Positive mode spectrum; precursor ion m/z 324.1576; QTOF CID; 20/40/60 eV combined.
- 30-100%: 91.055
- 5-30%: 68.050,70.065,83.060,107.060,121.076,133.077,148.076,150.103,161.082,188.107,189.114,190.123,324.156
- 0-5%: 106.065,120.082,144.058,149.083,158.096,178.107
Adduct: [M+H]+
Formula: C16H17N7O
Name: 2-phenyl-1-[3-({[1,2,3,4]tetrazolo[1,5-b]pyridazin-6-yl}amino)pyrrolidin-1-yl]ethan-1-one
Smiles: c1cc2nnnn2nc1NC1CCN(C(=O)Cc2ccccc2)C1
